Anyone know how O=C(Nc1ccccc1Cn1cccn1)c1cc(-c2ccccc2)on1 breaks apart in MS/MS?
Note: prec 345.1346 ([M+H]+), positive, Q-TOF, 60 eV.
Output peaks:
77.0389 999
90.0343 141
91.0546 528
92.0524 153
102.0342 153
104.0497 191
105.0339 666
116.0503 130
128.0501 137
132.0450 547
165.0700 91
205.0799 82
206.0857 110
218.0845 449
219.0918 585
229.0767 330
247.0872 334
Ion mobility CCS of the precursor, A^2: 184.7
